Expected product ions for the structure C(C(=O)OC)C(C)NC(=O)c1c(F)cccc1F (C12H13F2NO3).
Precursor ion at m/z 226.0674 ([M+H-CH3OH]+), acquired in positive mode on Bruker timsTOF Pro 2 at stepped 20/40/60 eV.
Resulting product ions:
strong (>30%): 141.0153 [C7H3F2O+] 158.0423 [C7H6F2NO+]
medium (5-30%): 69.0339 [C4H5O+] 113.0203 [C6H3F2+] 184.0579 [C9H8F2NO+]
weak (<5%): 63.0230 [C5H3+]
CCS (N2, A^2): 150.4
